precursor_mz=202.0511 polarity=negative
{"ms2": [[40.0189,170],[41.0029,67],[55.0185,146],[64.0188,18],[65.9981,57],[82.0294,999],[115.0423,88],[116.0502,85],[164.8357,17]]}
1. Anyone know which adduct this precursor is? [M-H]-
2. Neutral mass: 203.0582
3. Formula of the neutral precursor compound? C11H9NO3
4. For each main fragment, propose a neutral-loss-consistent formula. 116.0502 C8H6N-, 115.0423 C8H5N-, 82.0294 C4H4NO-
5. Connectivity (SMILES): Cc1onc(-c2ccccc2)c1C(=O)O
6. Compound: 5-Methyl-3-phenylisoxazole-4-carboxylic acid
7. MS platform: Orbitrap ID-X
8. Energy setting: NCE 60%
